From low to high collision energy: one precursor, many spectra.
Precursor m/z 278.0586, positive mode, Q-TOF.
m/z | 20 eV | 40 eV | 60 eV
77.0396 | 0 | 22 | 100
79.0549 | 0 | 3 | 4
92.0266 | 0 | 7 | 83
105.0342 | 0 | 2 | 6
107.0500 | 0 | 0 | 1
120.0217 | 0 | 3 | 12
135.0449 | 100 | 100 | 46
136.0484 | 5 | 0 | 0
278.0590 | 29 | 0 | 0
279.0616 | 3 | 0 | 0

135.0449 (C8H7O2+) rules the low-energy spectrum, and 77.0396 (C6H5+) rules the high-energy one.
adduct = [M+H]+
fragments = 135.0449 C8H7O2+; 77.0396 C6H5+
formula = C14H12ClNO3
smiles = COc1ccccc1C(=O)Nc1ccc(O)c(Cl)c1
